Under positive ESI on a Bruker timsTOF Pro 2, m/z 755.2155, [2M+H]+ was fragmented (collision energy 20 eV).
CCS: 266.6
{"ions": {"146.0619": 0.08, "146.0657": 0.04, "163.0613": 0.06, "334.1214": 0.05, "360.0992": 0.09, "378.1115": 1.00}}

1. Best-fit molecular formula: C17H19N3O5S
2. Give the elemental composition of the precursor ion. C34H39N6O10S2+
3. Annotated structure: O=C(O)c1cccc2c1N(S(=O)(=O)c1cnn(C3CCOCC3)c1)CC2
4. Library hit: 1-{[1-(oxan-4-yl)-1H-pyrazol-4-yl]sulfonyl}-2,3-dihydro-1H-indole-7-carboxylic acid
